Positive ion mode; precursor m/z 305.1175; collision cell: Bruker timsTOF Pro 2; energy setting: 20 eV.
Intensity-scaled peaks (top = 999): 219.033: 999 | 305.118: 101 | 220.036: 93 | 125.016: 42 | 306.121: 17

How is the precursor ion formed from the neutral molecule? [M+H]+
MONOISOTOPIC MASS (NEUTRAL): 304.1091
Write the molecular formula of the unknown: C15H17ClN4O
Which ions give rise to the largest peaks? 219.033 C11H8ClN2O+, 125.016 C7H6Cl+
Structural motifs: amide, secondary amine, benzene ring, piperazine, pyrazole, aryl chloride
Deduced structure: O=C(c1cnn(Cc2ccccc2Cl)c1)N1CCNCC1
